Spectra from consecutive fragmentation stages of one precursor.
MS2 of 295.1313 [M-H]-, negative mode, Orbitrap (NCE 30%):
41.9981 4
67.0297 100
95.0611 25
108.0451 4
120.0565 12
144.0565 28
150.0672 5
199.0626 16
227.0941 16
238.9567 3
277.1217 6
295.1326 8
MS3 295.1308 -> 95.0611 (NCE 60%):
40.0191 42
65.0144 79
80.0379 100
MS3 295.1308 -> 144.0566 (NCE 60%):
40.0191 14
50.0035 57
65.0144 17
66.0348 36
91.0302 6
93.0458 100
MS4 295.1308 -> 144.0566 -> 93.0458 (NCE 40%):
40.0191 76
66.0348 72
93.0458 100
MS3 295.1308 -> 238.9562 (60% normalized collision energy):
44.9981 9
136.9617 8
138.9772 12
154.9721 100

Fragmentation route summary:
C15H15N6O- -(C10H8N4O)-> C5H7N2-
C15H15N6O- -(C7H9N3O)-> C8H6N3- -(C3HN)-> C5H5N2-
formula	C15H16N6O
smiles	CCc1cc(C(=O)NCc2cccnc2-n2ccnc2)n[nH]1
